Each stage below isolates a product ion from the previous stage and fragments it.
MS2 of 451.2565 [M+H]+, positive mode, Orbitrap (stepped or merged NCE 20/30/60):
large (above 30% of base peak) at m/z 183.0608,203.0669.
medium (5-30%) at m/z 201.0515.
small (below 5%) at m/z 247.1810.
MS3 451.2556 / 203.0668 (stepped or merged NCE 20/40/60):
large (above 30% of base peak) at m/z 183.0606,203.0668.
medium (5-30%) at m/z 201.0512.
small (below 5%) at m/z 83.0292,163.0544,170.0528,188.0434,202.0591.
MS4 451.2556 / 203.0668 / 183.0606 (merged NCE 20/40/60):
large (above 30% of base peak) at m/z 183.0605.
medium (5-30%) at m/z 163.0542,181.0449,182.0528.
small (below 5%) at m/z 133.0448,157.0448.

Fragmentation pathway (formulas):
C28H33F2N2O+, minus C15H24N2O gives C13H9F2+, minus FH gives C13H8F+
{"formula": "C28H32F2N2O", "smiles": "Fc1ccc(C(OCCN2CCN(CCCc3ccccc3)CC2)c2ccc(F)cc2)cc1", "name": "Vanoxerine"}
